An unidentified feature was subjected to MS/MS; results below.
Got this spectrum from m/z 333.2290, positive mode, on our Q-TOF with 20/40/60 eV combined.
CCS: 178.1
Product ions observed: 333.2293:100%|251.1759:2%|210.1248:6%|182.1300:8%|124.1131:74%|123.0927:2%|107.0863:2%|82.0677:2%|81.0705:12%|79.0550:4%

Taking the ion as [M+H]+, the neutral mass is 333.2290 - 1.0073 = 332.2217 Da.
Of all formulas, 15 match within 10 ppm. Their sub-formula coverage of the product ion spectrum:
C18H28N4O2 +1.5 ppm, 98%
C13H29ClN8 +4.1 ppm, 98%
C16H27F3N4 +8.9 ppm, 98%
C14H24N10 +9.6 ppm, 98%
Spectrum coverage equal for C18H28N4O2 and C14H24N10. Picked C18H28N4O2, +1.5 ppm, RDBE 7.
The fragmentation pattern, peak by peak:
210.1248 C10H16N3O2+, loss of C8H13N
182.1300 C9H16N3O+, loss of C9H13NO
124.1131 C8H14N+, loss of C10H15N3O2
81.0705 C6H9+, loss of C12H20N4O2
79.0550 C6H7+, loss of C12H22N4O2
Interpreted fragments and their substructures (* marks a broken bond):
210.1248 *C(=O)N1CCOC(C)(c2cnn(C)c2)C1
182.1300 *N1CCOC(C)(c2cnn(C)c2)C1
124.1131 *C1CC2CCCCC2N1
81.0705 *C1CCCCC1*
What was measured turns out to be Cn1cc(C2(C)CN(C(=O)C3CC4CCCCC4N3)CCO2)cn1, i.e. C18H28N4O2.
